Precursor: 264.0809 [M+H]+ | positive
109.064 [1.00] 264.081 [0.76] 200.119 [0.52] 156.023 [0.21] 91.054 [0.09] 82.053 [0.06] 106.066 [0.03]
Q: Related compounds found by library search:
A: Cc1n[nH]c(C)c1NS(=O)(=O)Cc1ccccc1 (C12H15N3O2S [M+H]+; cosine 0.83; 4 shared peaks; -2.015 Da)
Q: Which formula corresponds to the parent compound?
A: C12H13N3O2S
Q: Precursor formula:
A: C12H14N3O2S+
Q: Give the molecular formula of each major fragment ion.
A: 156.023 C5H6N3OS+; 91.054 C7H7+
Q: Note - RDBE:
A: 8
Q: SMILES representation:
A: Nc1ccc(NS(=O)(=O)Cc2ccccc2)cn1
Q: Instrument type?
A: Bruker timsTOF Pro 2
Q: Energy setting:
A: 20 eV
Q: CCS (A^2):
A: 158.6
